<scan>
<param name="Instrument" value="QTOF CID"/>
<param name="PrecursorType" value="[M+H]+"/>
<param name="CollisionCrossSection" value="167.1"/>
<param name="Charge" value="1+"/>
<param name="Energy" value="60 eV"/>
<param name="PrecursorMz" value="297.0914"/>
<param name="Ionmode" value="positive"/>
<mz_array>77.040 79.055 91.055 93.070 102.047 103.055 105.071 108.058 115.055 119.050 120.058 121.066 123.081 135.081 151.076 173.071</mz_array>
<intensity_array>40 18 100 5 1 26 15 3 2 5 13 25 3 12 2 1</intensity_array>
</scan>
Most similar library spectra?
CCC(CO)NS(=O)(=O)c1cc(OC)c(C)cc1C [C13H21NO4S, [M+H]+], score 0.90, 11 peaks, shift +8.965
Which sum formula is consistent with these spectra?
C13H16N2O4S
Which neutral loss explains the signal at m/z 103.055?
C5H10N2O4S
Enter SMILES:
COc1cc(C)c(S(=O)(=O)Nc2nocc2C)cc1C
